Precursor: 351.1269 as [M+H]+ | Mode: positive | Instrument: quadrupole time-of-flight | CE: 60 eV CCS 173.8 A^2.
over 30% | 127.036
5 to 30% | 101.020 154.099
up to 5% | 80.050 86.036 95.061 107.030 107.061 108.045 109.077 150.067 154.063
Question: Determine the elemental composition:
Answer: C16H16F2N4O3
Question: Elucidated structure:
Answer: Nc1nnc(C23COCC2CN(C(=O)Cc2c(F)cccc2F)C3)o1
